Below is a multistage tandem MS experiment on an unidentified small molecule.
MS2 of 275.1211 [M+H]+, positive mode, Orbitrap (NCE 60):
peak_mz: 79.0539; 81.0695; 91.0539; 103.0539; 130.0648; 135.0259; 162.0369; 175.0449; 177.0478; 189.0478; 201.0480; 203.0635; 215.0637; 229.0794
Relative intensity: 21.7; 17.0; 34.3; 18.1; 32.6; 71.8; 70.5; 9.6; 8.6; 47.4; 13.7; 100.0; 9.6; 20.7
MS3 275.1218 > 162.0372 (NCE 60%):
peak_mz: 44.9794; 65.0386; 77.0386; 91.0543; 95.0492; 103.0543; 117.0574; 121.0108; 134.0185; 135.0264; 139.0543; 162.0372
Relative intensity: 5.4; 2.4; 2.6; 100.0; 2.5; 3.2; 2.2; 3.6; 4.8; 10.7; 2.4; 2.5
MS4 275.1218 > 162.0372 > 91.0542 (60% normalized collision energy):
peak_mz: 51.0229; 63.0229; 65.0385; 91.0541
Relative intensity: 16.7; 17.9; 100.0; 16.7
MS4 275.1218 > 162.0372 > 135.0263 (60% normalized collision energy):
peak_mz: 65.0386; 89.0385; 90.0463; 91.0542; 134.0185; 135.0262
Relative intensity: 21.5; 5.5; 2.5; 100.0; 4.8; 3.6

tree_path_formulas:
C15H19N2OS+ -(C6H11NO)-> C9H8NS+ -(CHN)-> C8H7S+
What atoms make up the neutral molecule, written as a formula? C15H18N2OS
Top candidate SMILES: OC1CCCN(c2ncc(-c3ccccc3)s2)CC1
